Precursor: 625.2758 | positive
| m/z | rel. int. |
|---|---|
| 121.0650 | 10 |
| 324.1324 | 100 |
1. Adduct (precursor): [2M+Na]+
2. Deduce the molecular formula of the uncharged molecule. C16H19N3O3
3. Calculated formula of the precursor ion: C32H38N6NaO6+
4. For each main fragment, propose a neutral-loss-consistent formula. 324.1324 C16H19N3NaO3+; 121.0650 C8H9O+
5. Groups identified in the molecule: amide; methoxy; benzene ring; piperidine
6. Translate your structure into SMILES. COC(C(=O)N1CCCCC1c1ncon1)c1ccccc1
7. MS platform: Bruker timsTOF Pro 2
8. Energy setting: 40 eV
9. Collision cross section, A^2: 248.1
